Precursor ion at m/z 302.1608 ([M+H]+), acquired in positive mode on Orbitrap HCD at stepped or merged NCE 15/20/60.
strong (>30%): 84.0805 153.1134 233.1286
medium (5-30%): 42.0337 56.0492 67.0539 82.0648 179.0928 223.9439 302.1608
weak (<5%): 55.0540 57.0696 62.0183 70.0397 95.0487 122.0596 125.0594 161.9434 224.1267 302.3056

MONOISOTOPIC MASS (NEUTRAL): 301.1539. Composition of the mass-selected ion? C15H20N5O2+. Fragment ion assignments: 233.1286 C13H17N2O2+, 153.1134 C7H13N4+, 84.0805 C5H10N+. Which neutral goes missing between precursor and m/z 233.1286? C2H3N3. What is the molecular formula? C15H19N5O2. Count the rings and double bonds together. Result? 9. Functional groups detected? methoxy; urea; benzene ring; pyrrolidine. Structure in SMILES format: COc1cccc(NC(=O)N2CCCC2Cn2cncn2)c1.
